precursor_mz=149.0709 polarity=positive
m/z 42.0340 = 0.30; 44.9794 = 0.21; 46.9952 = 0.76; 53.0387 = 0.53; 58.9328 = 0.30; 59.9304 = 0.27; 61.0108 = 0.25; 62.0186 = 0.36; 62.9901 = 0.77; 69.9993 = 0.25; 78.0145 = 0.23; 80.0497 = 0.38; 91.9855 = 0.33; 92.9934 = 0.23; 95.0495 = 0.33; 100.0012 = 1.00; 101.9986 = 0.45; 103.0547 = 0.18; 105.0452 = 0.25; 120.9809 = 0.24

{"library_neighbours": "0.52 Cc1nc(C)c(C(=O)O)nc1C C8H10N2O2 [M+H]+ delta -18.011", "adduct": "[M+H-H2O]+", "candidate_formulas": "C8H10N2O2 (-0.2 ppm)", "formula": "C8H10N2O2", "smiles": "Cn1cc(C(=O)O)c(C2CC2)n1", "instrument": "Orbitrap ID-X", "collision_energy": "NCE 60%"}
